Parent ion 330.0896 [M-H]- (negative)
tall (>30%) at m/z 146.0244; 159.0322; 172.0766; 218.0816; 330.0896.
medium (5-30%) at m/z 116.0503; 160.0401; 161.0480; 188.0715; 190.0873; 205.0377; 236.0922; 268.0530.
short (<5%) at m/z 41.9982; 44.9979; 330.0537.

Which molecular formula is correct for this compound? C18H18ClNO3
Is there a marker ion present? 41.9982 = cyanate
Structure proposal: CCC(CO)NC(=O)c1ccccc1C(=O)c1ccc(Cl)cc1
Instrument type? Orbitrap ID-X
Which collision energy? stepped or merged NCE 20/30/60
